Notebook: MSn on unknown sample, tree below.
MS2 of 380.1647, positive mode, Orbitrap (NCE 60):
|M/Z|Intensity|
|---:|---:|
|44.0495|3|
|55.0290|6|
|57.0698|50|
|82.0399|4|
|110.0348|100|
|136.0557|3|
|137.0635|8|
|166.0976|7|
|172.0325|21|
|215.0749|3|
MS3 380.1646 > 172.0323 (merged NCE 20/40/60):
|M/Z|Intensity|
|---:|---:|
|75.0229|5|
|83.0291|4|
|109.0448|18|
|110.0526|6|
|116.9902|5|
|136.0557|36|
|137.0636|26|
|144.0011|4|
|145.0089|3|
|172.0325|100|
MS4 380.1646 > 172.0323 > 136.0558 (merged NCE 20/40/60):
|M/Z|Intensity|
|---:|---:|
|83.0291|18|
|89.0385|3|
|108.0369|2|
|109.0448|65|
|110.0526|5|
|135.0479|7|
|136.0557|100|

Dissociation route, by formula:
C18H24ClFN5O+ -(C10H16N4O)-> C8H8ClFN+ -(ClH)-> C8H7FN+
Which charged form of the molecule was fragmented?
[M+H]+
Which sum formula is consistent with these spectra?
C18H23ClFN5O
Assigned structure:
CC(C)Cn1cc(NC(=O)N2CCN(c3ccc(F)cc3Cl)CC2)cn1
